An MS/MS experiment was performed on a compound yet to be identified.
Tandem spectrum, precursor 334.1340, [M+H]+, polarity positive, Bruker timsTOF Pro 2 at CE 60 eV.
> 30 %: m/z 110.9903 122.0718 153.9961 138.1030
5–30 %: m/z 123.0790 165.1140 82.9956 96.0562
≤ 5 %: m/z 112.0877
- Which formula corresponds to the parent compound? C15H19N5O2S
- Give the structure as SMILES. CC(C)c1nnc2n1CCN(C(=O)c1ccc(C(N)=O)s1)C2C
